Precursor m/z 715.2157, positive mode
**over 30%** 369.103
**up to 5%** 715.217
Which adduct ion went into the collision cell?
[2M+Na]+
Formula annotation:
C18H16F2N2O3
Formula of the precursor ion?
C36H32F4N4NaO6+
Instrument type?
Bruker timsTOF Pro 2
CE:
20 eV
CCS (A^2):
254.7
